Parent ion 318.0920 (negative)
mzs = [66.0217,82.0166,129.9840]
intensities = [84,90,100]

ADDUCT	[M-H]-
CANDIDATE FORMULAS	C15H17N3O3S (+0.7 ppm), C9H20Cl2FN5O2 (+4.6 ppm), C16H18NO4P (+6.1 ppm), C13H14FN7S (-7.1 ppm), C9H22ClN3O5S (+7.5 ppm); 60 CHNOPSFCl formulas within 10 ppm
FORMULA	C15H17N3O3S
SMILES	O=S(=O)(c1cn[nH]c1)N1CC2(CCOCC2)c2ccccc21
INSTRUMENT	Bruker timsTOF Pro 2
COLLISION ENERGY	60 eV
CCS	167.7
